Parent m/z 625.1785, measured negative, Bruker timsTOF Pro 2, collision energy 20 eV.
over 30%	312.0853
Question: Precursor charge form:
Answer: [2M-H]-
Question: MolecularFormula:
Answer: C15H14F3NO3
